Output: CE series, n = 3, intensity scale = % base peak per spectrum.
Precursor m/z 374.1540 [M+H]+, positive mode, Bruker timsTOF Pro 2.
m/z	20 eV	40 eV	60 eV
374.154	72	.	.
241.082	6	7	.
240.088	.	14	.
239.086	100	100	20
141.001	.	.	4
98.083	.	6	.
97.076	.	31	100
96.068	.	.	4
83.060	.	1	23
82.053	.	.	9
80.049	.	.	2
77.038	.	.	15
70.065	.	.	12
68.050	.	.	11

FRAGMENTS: 97.076 C5H9N2+, 83.060 C4H7N2+, 77.038 C6H5+, 70.065 C4H8N+, 68.050 C4H6N+
FORMULA: C19H23N3O3S
SMILES: O=C(CCN1CCN(S(=O)(=O)c2ccccc2)CC1)Nc1ccccc1
